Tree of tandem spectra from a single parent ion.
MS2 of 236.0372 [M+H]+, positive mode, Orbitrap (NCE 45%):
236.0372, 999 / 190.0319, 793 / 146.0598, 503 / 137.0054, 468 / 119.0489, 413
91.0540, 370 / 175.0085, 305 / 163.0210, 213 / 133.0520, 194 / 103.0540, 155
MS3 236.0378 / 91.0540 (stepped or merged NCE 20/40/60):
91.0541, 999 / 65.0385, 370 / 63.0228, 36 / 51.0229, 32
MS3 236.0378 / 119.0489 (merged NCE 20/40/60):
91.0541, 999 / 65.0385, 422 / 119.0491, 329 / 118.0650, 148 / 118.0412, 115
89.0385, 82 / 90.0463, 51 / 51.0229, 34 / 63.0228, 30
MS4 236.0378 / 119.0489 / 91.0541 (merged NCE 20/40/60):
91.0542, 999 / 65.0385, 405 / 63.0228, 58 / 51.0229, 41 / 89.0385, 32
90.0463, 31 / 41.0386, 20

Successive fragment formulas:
C11H10NO3S+, minus C4H3NO3S gives C7H7+
{"formula": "C11H9NO3S", "smiles": "COc1ccccc1-c1nc(C(=O)O)cs1"}
